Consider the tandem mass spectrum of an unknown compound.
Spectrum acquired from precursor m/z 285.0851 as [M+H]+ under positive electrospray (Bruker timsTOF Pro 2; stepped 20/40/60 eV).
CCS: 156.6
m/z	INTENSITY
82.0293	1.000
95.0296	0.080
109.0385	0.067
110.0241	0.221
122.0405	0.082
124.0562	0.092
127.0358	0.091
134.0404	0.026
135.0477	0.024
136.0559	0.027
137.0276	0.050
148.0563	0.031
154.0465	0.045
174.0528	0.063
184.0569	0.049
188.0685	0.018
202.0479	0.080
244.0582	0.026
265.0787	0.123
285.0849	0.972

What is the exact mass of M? 284.0773. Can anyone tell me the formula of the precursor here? C13H12F3N2O2+. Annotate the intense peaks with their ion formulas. 265.0787 C13H11F2N2O2+; 110.0241 C5H4NO2+; 82.0293 C4H4NO+. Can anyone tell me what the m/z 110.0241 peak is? C5H4NO2+. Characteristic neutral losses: FH (hydrogen fluoride) to 265.0787. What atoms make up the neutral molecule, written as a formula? C13H11F3N2O2. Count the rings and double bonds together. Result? 8. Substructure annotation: amide; benzene ring; aryl fluoride. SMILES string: Cc1cc(C(=O)N(CC(F)F)c2ccc(F)cc2)on1.
